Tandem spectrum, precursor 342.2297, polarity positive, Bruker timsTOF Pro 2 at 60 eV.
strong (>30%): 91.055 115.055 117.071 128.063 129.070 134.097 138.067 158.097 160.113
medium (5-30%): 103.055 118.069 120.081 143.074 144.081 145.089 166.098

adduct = [M+H]+
formula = C19H27N5O
smiles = CCn1nc(C)c(NC(=O)NC2CCN(C)C2c2ccccc2)c1C
